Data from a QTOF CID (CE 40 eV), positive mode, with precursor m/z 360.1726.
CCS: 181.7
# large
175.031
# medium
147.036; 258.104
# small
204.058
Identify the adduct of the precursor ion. [M+H]+. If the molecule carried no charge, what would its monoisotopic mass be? 359.1645. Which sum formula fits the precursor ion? C19H23FN3O3+. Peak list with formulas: 258.104 C14H13FN3O+; 175.031 C9H4FN2O+; 147.036 C8H4FN2+. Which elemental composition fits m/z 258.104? C14H13FN3O+. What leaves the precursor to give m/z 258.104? C5H10O2. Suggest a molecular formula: C19H22FN3O3. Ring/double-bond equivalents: 10. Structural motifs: amide; benzene ring; piperidine; aryl fluoride. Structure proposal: O=C(c1cc2nccnc2cc1F)N1CCC(OCC2CCCO2)CC1.
